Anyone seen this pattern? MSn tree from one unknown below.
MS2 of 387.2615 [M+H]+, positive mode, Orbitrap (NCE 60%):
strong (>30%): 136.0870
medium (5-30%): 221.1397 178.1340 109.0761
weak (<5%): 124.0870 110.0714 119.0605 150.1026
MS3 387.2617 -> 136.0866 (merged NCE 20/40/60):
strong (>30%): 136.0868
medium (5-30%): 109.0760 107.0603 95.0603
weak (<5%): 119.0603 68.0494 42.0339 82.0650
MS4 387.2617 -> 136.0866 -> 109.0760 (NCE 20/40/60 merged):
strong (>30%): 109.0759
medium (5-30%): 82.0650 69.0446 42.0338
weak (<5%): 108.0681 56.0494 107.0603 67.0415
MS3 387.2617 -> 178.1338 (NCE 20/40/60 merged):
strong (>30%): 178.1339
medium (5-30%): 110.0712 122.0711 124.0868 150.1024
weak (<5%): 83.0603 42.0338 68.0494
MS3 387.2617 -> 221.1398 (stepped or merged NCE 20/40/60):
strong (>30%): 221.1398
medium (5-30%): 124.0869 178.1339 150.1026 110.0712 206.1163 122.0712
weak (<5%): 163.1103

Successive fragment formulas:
C19H31N8O+ -(C12H21N5O)-> C7H10N3+ -(CHN)-> C6H9N2+
C19H31N8O+ -(C9H15N5O)-> C10H16N3+
C19H31N8O+ -(C8H14N4)-> C11H17N4O+
1. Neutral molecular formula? C19H30N8O
2. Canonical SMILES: Cc1cc(N2CCCC(NC(=O)N(C)Cc3cnc(N(C)C)nc3)C2)n(C)n1
